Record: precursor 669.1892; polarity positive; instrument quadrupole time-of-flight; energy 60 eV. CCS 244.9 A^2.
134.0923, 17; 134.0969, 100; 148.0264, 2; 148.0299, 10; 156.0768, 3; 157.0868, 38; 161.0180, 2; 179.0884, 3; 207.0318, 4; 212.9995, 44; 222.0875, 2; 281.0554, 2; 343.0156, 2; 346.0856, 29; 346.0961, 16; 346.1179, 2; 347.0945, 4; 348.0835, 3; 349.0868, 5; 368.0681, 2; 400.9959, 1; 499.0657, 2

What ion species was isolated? [2M+Na]+. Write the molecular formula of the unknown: C16H18FNO3S. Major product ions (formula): 134.0969 C9H12N+. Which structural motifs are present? methoxy; aniline nitrogen; sulfonamide; benzene ring; aryl fluoride. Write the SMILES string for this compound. COc1ccc(S(=O)(=O)Nc2c(C)cc(C)cc2C)c(F)c1. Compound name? 2-fluoro-4-methoxy-N-(2,4,6-trimethylphenyl)benzene-1-sulfonamide.
